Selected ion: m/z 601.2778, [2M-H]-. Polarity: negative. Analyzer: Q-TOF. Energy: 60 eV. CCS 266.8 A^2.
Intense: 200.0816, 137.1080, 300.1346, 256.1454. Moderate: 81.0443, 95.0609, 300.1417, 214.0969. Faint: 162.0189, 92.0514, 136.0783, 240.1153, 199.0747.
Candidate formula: C16H19N3O3. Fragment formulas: 300.1346 C16H18N3O3-; 256.1454 C15H18N3O-; 200.0816 C11H10N3O-; 137.1080 C8H13N2-; 81.0443 C4H5N2-. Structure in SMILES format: Cc1c(C(=O)Nc2cccc(C(=O)O)c2)cnn1CC(C)C. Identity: 3-[5-methyl-1-(2-methylpropyl)-1H-pyrazole-4-amido]benzoic acid.
